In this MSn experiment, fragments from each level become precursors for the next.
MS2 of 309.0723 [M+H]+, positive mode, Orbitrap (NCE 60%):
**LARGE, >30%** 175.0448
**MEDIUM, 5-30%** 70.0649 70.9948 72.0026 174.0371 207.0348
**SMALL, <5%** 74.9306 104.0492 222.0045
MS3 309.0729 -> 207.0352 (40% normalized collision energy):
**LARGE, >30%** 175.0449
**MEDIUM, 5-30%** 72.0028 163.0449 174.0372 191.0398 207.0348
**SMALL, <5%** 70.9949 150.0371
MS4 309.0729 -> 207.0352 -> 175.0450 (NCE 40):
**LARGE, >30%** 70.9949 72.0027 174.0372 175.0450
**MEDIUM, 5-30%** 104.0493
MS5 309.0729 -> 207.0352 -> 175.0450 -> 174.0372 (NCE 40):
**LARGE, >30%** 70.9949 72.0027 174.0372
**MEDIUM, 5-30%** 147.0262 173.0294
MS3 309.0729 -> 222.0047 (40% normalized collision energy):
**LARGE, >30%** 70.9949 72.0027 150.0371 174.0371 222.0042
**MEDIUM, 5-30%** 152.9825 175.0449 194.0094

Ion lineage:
C14H17N2O2S2+ -(C4H9NO)-> C10H8NOS2+
Which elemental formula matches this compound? C14H16N2O2S2. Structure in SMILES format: Cc1csc(-c2ccc(S(=O)(=O)NC3(C)CC3)cc2)n1.
